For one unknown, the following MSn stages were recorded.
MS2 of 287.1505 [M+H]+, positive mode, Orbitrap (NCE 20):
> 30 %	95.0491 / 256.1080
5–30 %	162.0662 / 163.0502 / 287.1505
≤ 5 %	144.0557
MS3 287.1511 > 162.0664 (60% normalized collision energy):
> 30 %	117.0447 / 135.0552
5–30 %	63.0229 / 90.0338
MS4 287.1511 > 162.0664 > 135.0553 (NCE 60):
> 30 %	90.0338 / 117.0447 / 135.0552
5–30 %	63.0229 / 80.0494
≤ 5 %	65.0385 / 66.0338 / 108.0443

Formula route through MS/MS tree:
C15H19N4O2+ -(C7H11NO)-> C8H8N3O+ -(CHN)-> C7H7N2O+
- Give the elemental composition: C15H18N4O2
- Identify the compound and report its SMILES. CNC(=O)C1CCCC1NC(=O)c1ccc2[nH]ccc2n1
